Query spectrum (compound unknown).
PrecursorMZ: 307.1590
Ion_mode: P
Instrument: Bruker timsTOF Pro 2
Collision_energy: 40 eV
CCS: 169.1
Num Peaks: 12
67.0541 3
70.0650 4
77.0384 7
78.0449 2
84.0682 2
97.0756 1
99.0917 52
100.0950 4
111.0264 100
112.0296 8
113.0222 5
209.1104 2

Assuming [M+H]+, what neutral mass results? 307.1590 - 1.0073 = 306.1517 Da.
formula_candidates=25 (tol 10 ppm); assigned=C15H22N4OS; error=+1.0 ppm; rdbe=7
Explaining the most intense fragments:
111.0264 C6H7S+, loss of C9H16N4O
99.0917 C5H11N2+, loss of C10H12N2OS
70.0650 C4H8N+, loss of C11H15N3OS
67.0541 C5H7+, loss of C10H16N4OS
It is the C15H22N4OS compound drawn as o1c(CC)nnc1CN1CCN(C(C)c2ccsc2)CC1.
